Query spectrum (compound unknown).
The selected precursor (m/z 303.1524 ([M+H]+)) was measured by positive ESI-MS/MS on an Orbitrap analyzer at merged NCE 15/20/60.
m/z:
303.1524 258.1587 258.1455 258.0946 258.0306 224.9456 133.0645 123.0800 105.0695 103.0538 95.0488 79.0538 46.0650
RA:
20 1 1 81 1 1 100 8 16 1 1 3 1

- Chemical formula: C17H22N2OS
- Give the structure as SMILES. Cc1ccc(C(=O)NCC(c2ccsc2)N(C)C)cc1C
